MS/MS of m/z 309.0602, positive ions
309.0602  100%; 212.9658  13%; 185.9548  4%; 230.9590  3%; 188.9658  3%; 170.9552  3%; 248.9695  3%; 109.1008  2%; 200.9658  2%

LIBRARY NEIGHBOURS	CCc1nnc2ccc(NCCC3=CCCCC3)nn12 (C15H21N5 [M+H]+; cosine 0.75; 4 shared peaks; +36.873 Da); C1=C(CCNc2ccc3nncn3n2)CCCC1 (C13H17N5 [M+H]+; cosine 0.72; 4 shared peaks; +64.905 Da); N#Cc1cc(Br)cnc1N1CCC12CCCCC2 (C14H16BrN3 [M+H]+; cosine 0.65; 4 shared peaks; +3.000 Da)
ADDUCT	[M+H]+
FORMULA	C14H17BrN2O
GROUPS	amide, pyridine, aryl bromide
SMILES	O=C(NCCC1=CCCCC1)c1cncc(Br)c1
INSTRUMENT	Orbitrap ID-X
COLLISION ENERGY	NCE 20
